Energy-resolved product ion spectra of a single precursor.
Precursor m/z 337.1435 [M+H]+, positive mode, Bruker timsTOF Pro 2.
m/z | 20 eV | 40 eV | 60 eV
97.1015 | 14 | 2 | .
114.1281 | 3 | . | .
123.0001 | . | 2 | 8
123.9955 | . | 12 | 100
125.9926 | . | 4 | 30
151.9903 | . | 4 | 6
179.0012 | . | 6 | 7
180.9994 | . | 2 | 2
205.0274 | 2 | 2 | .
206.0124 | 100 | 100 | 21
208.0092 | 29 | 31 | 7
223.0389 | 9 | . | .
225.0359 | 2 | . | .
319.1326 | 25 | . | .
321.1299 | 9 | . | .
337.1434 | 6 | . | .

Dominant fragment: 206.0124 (C9H5ClN3O+) at low energy, 123.9955 (C6H3ClN+) at high energy.
1. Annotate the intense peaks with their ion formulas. 319.1326 C16H20ClN4O+, 206.0124 C9H5ClN3O+, 123.9955 C6H3ClN+, 97.1015 C7H13+
2. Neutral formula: C16H21ClN4O2
3. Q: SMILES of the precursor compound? CCC(NC(=O)c1cc(Cl)ccc1-n1cncn1)C(O)C(C)C
